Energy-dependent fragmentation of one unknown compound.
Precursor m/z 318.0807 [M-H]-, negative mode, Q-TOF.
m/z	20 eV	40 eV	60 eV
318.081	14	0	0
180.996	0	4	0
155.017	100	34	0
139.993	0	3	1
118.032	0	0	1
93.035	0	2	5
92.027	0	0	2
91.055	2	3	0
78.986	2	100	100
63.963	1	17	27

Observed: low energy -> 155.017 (C7H7O2S-) base peak; high energy -> 78.986 (CH3O2S-) base peak.
Base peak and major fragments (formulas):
155.017 C7H7O2S-, 78.986 CH3O2S-, 63.963 O2S-
Which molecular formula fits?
C16H17NO4S
Structure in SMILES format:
O(C)c1ccc(CNC(=O)c2ccccc2S(C)(=O)=O)cc1
